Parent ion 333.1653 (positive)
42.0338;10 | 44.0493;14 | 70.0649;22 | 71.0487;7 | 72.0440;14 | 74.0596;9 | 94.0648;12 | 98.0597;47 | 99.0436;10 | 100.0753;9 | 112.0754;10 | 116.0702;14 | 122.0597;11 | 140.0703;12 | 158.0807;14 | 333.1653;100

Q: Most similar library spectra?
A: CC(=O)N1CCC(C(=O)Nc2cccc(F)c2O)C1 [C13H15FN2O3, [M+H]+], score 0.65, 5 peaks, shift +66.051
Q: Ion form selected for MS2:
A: [M+H]+
Q: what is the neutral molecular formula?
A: C14H24N2O7
Q: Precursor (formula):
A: C14H25N2O7+
Q: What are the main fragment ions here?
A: 158.0807 C7H12NO3+; 98.0597 C5H8NO+; 70.0649 C4H8N+
Q: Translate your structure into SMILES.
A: C12OC(C)CC(=O)C1(O)OC1C(NC)C(O)C(NC)C(O)C1O2
Q: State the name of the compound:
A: Spectinomycin
Q: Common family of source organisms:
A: Streptomycetaceae
Q: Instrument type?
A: Orbitrap ID-X, MSn scans merged into one pseudo-MS2
Q: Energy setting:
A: NCE 20/40/45/60 merged
